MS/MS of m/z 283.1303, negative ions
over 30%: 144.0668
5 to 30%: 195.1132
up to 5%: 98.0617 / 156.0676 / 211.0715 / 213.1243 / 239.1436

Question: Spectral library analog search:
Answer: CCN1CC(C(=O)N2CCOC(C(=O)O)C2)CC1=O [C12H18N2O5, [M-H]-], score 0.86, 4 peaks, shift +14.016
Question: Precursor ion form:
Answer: [M-H]-
Question: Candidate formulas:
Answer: C13H20N2O5 (+1.2 ppm), C14H24N2S2 (-1.8 ppm), C11H17FN6O2 (-7.5 ppm); 23 CHNOPSFCl formulas within 10 ppm
Question: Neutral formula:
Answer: C13H20N2O5
Question: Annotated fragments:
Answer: 195.1132 C10H15N2O2-, 156.0676 C7H10NO3-, 144.0668 C6H10NO3-
Question: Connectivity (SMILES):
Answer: CC1CN(C(=O)CN2CCCCC2=O)CC(C(=O)O)O1
Question: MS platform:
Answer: Bruker timsTOF Pro 2
Question: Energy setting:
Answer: 40 eV
Question: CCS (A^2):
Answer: 164.0
